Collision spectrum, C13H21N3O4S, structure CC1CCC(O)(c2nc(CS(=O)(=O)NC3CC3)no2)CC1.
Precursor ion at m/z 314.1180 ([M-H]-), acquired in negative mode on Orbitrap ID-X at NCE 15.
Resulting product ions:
41.9981 113
102.9729 31 C2HNO2S-
103.9807 165 C2H2NO2S-
138.0668 43
159.0228 785 C5H7N2O2S-
180.1024 113 C10H14NO2-
181.0976 31 C9H13N2O2-
250.1555 999
